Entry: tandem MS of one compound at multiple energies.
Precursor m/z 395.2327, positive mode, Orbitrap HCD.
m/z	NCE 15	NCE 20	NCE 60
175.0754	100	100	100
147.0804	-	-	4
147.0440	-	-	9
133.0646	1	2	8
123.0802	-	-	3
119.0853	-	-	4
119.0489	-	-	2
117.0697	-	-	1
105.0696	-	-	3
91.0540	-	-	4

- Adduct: [M+H]+
- Assign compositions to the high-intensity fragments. 175.0754 C11H11O2+
- Which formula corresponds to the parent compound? C24H30N2O3
- Can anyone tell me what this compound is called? chromafenozide
- SMILES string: Cc1cc(C)cc(C(=O)N(NC(=O)c2ccc3c(c2C)CCCO3)C(C)(C)C)c1
